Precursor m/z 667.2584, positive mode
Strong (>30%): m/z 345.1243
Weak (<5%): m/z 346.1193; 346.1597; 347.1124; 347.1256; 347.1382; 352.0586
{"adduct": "[2M+Na]+", "formula": "C16H22N2O3S", "fragments": "345.1243 C16H22N2NaO3S+", "instrument": "Bruker timsTOF Pro 2", "collision_energy": "20 eV", "ccs": "244.9"}
